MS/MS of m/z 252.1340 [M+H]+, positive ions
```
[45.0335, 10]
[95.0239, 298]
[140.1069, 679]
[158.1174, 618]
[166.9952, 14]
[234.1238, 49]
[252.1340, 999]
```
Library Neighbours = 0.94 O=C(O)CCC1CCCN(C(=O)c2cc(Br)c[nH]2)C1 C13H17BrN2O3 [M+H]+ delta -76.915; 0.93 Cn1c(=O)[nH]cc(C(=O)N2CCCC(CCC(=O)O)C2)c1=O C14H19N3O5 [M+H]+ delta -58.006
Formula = C12H17N3O3
Fragments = 234.1238 C12H16N3O2+, 158.1174 C8H16NO2+, 140.1069 C8H14NO+, 95.0239 C4H3N2O+
Rdbe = 6
Smiles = N1(C(=O)c2cn[nH]c2)CCC(CCC(=O)O)CC1
Instrument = Orbitrap ID-X
Collision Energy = NCE 20%
